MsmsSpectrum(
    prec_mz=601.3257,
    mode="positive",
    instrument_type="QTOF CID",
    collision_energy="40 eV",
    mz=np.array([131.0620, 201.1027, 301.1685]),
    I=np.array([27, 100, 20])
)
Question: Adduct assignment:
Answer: [2M+H]+
Question: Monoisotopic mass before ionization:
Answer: 300.1586
Question: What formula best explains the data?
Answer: C16H20N4O2
Question: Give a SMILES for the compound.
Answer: CCCc1nc(C(NC(=O)NC2CC2)c2ccccc2)no1
